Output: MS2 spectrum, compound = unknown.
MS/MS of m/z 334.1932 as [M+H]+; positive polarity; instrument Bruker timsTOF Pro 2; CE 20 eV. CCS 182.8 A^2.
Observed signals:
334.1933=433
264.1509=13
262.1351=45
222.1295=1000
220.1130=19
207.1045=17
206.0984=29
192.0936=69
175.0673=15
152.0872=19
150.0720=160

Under [M+H]+, neutral M equals 334.1932 - 1.0073 = 333.1859 Da.
Searched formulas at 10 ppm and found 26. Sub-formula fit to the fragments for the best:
C18H24FN3O2 +2.0 ppm, 99%
C10H23N9O4 -4.1 ppm, 99%
C13H27N5O3S +7.4 ppm, 98%
Fragment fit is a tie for C18H24FN3O2 and C10H23N9O4. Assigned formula C18H24FN3O2 (+2.0 ppm, RDBE 8).
Sub-formulas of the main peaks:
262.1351 C14H17FN3O+, loss of C4H8O
222.1295 C13H17FNO+, loss of C5H8N2O
192.0936 C10H11FN3+, loss of C8H14O2
150.0720 C9H9FN+, loss of C9H16N2O2
Interpreted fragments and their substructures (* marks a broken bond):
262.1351 *C(CN(*)Cc1noc(C(C)C)n1)c1cccc(F)c1
222.1295 *CN1CC(c2cccc(F)c2)OCC1(C)C
Our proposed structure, CC(C)c1nc(CN2CC(c3cccc(F)c3)OCC2(C)C)no1, matches the formula C18H24FN3O2.
